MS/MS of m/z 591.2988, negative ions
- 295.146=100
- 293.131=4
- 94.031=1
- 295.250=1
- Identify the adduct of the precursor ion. [2M-H]-
- Neutral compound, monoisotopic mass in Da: 296.1525
- Elemental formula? C18H20N2O2
- Proposed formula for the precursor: C36H39N4O4-
- MS2 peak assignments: 295.146 C18H19N2O2-
- Any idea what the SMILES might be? O=C(c1cncc(O)c1)N1CCCC(C)(c2ccccc2)C1
- Instrument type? Bruker timsTOF Pro 2
- Collision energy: 60 eV
- Collision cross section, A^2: 238.8
